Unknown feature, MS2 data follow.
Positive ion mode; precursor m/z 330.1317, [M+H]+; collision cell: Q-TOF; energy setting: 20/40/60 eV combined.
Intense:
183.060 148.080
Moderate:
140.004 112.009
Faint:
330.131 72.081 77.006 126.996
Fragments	183.060 C8H11N2OS+; 148.080 C6H14NOS+; 140.004 C5H4N2OS+; 112.009 C4H4N2S+
Formula	C14H23N3O2S2
Groups	urea, thiazole
Smiles	CC(C)Cc1cnc(NC(=O)N2CCS(=O)C(C)(C)C2)s1
